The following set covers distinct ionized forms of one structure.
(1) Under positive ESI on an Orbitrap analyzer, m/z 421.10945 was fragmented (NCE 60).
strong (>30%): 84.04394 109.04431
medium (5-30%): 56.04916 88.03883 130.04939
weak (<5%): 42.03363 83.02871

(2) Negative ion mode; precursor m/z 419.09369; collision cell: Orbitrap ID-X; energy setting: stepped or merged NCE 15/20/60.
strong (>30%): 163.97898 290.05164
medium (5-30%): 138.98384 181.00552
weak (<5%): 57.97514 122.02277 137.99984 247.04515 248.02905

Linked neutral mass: 420.1022 from 421.10945 as [M+H]+, 420.1010 from 419.09369 as [M-H]-
- Candidate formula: C17H17FN6O4S
- What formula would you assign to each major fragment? from the [M-H]- precursor, 290.05164 C12H9FN5OS-
- Proposed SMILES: CC(=O)NC(CSc1nc2c(=O)[nH]c(N)nc2n1Cc1ccc(F)cc1)C(=O)O
